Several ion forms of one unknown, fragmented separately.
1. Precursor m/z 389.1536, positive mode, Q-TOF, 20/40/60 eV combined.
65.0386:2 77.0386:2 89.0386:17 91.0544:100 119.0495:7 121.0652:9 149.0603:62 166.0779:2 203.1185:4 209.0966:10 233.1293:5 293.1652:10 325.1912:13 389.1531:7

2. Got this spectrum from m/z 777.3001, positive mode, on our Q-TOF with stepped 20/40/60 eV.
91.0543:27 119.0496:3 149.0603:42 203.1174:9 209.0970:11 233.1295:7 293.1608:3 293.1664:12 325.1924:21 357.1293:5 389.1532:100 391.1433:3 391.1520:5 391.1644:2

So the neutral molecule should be 388.1463 from 389.1536 as [M+H]+; 388.1464 from 777.3001 as [2M+H]+.
What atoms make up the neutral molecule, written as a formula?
C20H24N2O4S
Q: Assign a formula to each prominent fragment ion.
from the [M+H]+ precursor, 149.0603 C9H9O2+, 121.0652 C8H9O+, 119.0495 C8H7O+, 91.0544 C7H7+, 89.0386 C7H5+
Translate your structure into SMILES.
COCc1cccc(C(=O)N2CCN(S(=O)(=O)Cc3ccccc3)CC2)c1
